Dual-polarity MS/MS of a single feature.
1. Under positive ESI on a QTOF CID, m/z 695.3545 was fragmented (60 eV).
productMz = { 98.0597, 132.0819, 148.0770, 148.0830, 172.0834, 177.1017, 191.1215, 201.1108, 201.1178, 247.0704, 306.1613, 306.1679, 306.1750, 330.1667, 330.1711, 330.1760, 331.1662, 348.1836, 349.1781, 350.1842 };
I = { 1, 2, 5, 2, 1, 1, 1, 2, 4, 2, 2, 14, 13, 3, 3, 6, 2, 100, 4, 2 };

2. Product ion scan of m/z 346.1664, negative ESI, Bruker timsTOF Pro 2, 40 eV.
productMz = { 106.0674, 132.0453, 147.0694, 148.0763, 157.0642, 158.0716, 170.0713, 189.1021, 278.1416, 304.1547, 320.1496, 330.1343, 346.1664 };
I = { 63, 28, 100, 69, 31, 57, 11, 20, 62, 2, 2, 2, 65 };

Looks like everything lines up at 347.1736 from 695.3545 as [2M+H]+, 347.1737 from 346.1664 as [M-H]- neutral.
Question: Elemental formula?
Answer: C20H21N5O
Question: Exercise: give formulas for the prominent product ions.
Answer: from the [2M+H]+ precursor, 348.1836 C20H22N5O+; 330.1711 C20H20N5+; 148.0770 C9H10NO+
Question: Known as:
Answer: N-[3-({3-phenyl-5H,6H,7H,8H-[1,2,4]triazolo[4,3-a]pyrazin-7-yl}methyl)phenyl]acetamide
Question: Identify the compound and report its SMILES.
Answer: CC(=O)Nc1cccc(CN2CCn3c(nnc3-c3ccccc3)C2)c1
